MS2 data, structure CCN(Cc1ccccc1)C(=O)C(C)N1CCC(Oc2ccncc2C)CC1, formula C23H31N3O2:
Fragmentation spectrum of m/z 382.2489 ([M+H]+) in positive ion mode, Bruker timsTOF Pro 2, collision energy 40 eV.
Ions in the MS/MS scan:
strong, over 30%: 219.149 [C13H19N2O+]
medium, 5 to 30%: 91.055 [C7H7+] / 110.097 [C7H12N+] / 162.092 [C10H12NO+]
weak, up to 5%: 188.143
